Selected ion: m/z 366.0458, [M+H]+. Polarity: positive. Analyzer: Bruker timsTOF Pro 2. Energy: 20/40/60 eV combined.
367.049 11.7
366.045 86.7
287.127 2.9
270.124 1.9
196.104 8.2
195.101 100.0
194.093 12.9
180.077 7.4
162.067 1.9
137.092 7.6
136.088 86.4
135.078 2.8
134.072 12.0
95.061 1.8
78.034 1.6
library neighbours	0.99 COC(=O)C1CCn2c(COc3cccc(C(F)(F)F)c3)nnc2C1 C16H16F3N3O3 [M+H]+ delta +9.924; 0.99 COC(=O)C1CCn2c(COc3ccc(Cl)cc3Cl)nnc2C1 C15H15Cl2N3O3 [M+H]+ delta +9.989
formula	C15H16BrN3O3
fragments	194.093 C9H12N3O2+, 180.077 C8H10N3O2+, 136.088 C7H10N3+, 134.072 C7H8N3+
smiles	COC(=O)C1CCn2c(COc3ccc(Br)cc3)nnc2C1
